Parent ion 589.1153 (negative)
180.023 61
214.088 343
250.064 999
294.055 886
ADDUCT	[2M-H]-
FORMULA	C14H14ClNO4
SMILES	O=C(O)c1cc(Cl)cc(NC(=O)C2CC3CCC2O3)c1
NAME	3-chloro-5-{7-oxabicyclo[2.2.1]heptane-2-amido}benzoic acid
INSTRUMENT	Bruker timsTOF Pro 2
COLLISION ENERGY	60 eV
CCS	257.2
